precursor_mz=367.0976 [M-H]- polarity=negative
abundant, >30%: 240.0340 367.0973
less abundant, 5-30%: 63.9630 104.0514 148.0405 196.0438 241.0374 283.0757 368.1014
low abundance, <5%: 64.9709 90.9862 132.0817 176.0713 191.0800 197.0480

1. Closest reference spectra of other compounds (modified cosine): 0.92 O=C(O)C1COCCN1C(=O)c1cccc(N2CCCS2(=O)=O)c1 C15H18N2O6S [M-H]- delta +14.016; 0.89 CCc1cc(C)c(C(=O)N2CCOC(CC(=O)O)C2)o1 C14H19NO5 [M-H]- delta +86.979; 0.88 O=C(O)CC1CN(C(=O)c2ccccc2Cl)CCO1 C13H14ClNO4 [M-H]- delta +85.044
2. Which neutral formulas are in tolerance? C16H20N2O6S (+1.8 ppm), C13H24ClF3O4S (+3.5 ppm), C8H23F2N6O2PS2 (+5.2 ppm); 138 CHNOPSFCl formulas within 10 ppm
3. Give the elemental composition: C16H20N2O6S
4. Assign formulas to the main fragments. 283.0757 C12H15N2O4S-; 240.0340 C10H10NO4S-; 196.0438 C9H10NO2S-; 104.0514 C7H6N-; 63.9630 O2S-
5. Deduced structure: O=C(O)CC1CN(C(=O)c2ccc(N3CCCS3(=O)=O)cc2)CCO1
6. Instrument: Bruker timsTOF Pro 2
7. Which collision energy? stepped 20/40/60 eV
8. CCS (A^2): 177.5
